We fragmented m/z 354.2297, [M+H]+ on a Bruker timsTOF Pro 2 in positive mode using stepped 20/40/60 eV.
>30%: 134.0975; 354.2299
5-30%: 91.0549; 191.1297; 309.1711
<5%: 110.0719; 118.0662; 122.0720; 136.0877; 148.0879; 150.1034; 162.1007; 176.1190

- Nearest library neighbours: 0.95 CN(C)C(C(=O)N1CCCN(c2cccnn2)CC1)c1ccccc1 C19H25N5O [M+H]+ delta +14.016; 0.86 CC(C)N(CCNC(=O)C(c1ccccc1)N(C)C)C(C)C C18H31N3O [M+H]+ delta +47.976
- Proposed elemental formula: C20H27N5O
- Ion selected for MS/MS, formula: C20H28N5O+
- Peak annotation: 309.1711 C18H21N4O+, 191.1297 C10H15N4+, 134.0975 C9H12N+, 118.0662 C8H8N+, 91.0549 C7H7+
- Substructures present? amide; tertiary amine; benzene ring
- Report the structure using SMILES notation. Cc1ccc(N2CCCN(C(=O)C(c3ccccc3)N(C)C)CC2)nn1
- Give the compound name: 2-(dimethylamino)-1-[4-(6-methylpyridazin-3-yl)-1,4-diazepan-1-yl]-2-phenylethan-1-one
